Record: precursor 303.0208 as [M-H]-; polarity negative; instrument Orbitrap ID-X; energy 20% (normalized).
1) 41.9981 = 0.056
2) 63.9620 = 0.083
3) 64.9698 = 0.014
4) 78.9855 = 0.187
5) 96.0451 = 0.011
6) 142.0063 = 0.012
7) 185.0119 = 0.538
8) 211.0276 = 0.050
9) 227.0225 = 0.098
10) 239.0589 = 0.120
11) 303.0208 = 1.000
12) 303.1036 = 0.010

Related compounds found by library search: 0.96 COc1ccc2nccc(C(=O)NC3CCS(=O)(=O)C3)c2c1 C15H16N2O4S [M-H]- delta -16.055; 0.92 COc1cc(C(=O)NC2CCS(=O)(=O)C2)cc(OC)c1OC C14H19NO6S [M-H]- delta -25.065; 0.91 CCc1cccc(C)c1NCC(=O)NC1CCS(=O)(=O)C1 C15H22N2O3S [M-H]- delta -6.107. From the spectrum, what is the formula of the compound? C11H13ClN2O4S. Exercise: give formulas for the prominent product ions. 239.0589 C11H12ClN2O2-, 185.0119 C7H6ClN2O2-, 78.9855 CH3O2S-, 63.9620 O2S-, 41.9981 CNO-. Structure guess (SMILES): COc1ncc(C(=O)NC2CCS(=O)(=O)C2)cc1Cl.
